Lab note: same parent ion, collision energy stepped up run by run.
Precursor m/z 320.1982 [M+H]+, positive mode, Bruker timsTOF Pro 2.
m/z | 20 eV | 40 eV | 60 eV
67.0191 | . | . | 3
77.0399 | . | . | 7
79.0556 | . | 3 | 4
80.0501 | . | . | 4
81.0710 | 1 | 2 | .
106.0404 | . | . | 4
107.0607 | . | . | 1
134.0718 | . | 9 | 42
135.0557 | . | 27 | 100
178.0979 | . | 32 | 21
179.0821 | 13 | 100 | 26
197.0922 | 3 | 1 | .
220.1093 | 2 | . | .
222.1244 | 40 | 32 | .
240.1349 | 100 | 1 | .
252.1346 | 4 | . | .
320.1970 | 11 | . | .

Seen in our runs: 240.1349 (C11H18N3O3+) tops the low-energy scan, 135.0557 (C7H7N2O+) tops the high-energy scan.
fragments	240.1349 C11H18N3O3+, 222.1244 C11H16N3O2+, 179.0821 C9H11N2O2+, 178.0979 C9H12N3O+, 135.0557 C7H7N2O+, 134.0718 C7H8N3+
formula	C17H25N3O3
smiles	CC1Cc2c(C(=O)N3CCOCCC34CCC4)n[nH]c2C(C)O1
name	rac-5-[(5R,7S)-5,7-dimethyl-1H,4H,5H,7H-pyrano[3,4-c]pyrazole-3-carbonyl]-8-oxa-5-azaspiro[3.6]decane
